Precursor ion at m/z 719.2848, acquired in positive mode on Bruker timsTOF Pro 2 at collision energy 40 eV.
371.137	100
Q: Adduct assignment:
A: [2M+Na]+
Q: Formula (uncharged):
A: C21H20N2O3
Q: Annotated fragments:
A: 371.137 C21H20N2NaO3+
